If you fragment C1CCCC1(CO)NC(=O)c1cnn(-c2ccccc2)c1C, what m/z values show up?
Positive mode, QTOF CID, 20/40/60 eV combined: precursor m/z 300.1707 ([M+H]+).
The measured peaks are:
|M/Z|Relative intensity|
|---|---|
|77.0401|34|
|98.0974|29|
|116.0505|37|
|118.0662|57|
|130.0660|47|
|142.0553|24|
|157.0765|21|
|159.0924|45|
|185.0720|1000|
|202.0982|71|
|203.0821|58|
|283.1454|48|
|300.1711|126|
